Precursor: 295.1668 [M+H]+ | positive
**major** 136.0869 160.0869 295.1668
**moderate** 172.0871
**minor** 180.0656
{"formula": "C16H18N6", "precursor_ion": "C16H19N6+", "fragments": "172.0871 C10H10N3+; 160.0869 C9H10N3+; 136.0869 C7H10N3+", "smiles": "Cc1cc(NCc2nnc(-c3ccccc3)n2C)nc(C)n1", "instrument": "Orbitrap ID-X", "collision_energy": "NCE 20%"}
